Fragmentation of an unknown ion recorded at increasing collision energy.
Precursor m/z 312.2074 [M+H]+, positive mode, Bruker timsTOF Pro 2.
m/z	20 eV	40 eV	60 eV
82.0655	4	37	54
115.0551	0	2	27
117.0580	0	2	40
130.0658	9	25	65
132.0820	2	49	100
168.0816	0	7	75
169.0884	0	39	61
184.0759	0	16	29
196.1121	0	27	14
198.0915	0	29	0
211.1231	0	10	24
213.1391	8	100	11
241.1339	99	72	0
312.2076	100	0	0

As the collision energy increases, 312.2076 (C19H26N3O+) gives way to 132.0820 (C9H10N+) as the dominant ion.
- Formula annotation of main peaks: 241.1339 C15H17N2O+; 213.1391 C14H17N2+; 211.1231 C14H15N2+; 198.0915 C13H12NO+; 196.1121 C14H14N+; 184.0759 C12H10NO+; 169.0884 C12H11N+; 168.0816 C12H10N+
- Which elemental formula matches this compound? C19H25N3O
- Putative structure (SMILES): C1CCCN1Cc1cccc2c1CCN2C(=O)C12CC1CCN2
